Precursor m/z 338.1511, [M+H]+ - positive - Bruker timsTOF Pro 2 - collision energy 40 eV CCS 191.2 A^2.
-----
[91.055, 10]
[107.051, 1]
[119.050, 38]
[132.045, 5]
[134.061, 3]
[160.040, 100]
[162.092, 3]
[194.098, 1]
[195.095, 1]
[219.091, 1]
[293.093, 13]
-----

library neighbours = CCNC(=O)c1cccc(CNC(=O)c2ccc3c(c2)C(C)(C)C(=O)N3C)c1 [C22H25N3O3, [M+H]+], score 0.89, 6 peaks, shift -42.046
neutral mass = 337.1426
formula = C19H19N3O3
precursor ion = C19H20N3O3+
fragments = 293.093 C17H13N2O3+; 160.040 C9H6NO2+; 119.050 C8H7O+
diagnostic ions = 91.055 = benzyl/tropylium
smiles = CCNC(=O)c1cccc(CNC(=O)c2ccc3c(c2)CC(=O)N3)c1
name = N-{[3-(ethylcarbamoyl)phenyl]methyl}-2-oxo-2,3-dihydro-1H-indole-5-carboxamide
